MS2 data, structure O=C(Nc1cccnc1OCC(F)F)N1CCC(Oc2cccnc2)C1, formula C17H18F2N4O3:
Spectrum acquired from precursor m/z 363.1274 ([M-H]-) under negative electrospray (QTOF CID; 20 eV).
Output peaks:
# intense, above 30% of base peak
94.030 [C5H4NO-] 268.090 [C12H12F2N3O2-] 363.127 [C17H17F2N4O3-]
# moderate, 5-30%
248.084 [C12H11FN3O2-] 199.033 [C8H5F2N2O2-]
# faint, below 5%
343.121 [C17H16FN4O3-] 228.078 [C12H10N3O2-] 186.067 [C10H8N3O-]
